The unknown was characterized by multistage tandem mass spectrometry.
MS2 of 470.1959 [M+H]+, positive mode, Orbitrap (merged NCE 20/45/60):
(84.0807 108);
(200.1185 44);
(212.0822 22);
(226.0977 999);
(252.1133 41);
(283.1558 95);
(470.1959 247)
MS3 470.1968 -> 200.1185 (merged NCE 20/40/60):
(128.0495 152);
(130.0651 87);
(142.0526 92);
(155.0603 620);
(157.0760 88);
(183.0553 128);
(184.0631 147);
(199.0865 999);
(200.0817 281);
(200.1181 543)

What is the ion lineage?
C24H29ClN5O3+ -(C12H15ClN2O3)-> C12H14N3+
formula	C24H28ClN5O3
smiles	COc1cc(OC)c(NC(=O)Nc2ccc3nc(N4CCN(C)CC4)cc(C)c3c2)cc1Cl
